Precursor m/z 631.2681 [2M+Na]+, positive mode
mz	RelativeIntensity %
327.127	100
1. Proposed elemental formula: C17H18F2N2O
2. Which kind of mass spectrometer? Bruker timsTOF Pro 2
3. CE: 20/40/60 eV combined
4. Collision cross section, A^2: 235.3
